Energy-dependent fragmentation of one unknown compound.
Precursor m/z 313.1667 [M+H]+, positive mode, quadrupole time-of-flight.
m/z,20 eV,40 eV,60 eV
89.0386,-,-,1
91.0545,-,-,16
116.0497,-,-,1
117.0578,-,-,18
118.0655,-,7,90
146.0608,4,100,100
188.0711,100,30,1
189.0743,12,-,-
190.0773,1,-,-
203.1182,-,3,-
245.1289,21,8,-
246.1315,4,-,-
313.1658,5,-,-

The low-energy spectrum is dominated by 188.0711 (C11H10NO2+), the high-energy spectrum by 146.0608 (C9H8NO+).
Q: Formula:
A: C17H20N4O2
Q: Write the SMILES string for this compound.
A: CC(=O)N1CCc2cc(C(=O)NC(C)Cn3cccn3)ccc21
